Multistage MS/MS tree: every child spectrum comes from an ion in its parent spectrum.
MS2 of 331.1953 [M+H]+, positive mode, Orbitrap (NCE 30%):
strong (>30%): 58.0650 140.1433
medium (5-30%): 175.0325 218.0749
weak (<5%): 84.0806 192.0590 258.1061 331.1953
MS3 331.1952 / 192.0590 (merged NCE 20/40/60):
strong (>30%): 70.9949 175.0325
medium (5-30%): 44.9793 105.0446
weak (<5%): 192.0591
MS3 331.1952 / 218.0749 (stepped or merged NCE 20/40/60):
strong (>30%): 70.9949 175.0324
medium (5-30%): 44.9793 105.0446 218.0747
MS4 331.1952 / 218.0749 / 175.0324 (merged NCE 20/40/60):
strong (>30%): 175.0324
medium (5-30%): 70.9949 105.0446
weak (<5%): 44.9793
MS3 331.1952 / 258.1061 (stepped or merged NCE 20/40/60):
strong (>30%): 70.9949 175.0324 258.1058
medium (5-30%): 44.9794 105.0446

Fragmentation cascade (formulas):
C18H27N4S+, minus C9H17N gives C9H10N3S+
C18H27N4S+, minus C7H15N gives C11H12N3S+, minus C2H5N gives C9H7N2S+
C18H27N4S+, minus C4H11N gives C14H16N3S+
formula	C18H26N4S
smiles	c1cccnc1-c1nc(CNC2CC(C)(C)NC(C)(C)C2)cs1
